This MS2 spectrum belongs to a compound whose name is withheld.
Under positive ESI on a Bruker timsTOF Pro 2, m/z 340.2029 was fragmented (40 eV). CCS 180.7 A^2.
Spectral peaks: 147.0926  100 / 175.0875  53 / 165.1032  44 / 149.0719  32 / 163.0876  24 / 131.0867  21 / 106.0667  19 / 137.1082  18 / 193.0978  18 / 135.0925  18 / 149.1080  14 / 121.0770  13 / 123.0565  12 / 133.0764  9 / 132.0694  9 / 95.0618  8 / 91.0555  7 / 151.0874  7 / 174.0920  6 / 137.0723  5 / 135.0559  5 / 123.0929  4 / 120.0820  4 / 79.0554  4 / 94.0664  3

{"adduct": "[M+H]+", "neutral_mass": "339.1947", "precursor_ion": "C20H26N3O2+", "fragments": "175.0875 C10H11N2O+, 165.1032 C9H13N2O+, 163.0876 C9H11N2O+, 149.0719 C8H9N2O+, 147.0926 C9H11N2+", "formula": "C20H25N3O2", "rdbe": "10", "groups": "amide; benzene ring; pyrazole", "name": "1-methyl-2-[1-methyl-3-(oxan-4-yl)-1H-pyrazole-4-carbonyl]-1,2,3,4-tetrahydroisoquinoline", "smiles": "CC1c2ccccc2CCN1C(=O)c1cn(C)nc1C1CCOCC1"}
